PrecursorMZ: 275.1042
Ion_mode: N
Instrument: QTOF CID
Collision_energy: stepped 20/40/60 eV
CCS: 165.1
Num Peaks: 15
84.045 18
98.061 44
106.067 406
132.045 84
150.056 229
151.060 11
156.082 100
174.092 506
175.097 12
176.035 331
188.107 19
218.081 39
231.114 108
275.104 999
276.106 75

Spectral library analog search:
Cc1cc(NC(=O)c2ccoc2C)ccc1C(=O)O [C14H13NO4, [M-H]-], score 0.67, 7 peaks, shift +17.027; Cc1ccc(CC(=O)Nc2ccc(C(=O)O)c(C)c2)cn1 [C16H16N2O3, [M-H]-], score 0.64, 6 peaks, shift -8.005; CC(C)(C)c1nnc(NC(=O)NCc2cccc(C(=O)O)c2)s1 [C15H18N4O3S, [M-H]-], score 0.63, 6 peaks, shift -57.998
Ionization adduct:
[M-H]-
Anyone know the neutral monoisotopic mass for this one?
276.1110
What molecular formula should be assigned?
C14H16N2O4
rdbe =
8
Putative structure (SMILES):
CNC(=O)C1(C(=O)Nc2cc(C(=O)O)ccc2C)CC1
Compound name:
4-methyl-3-[1-(methylcarbamoyl)cyclopropaneamido]benzoic acid
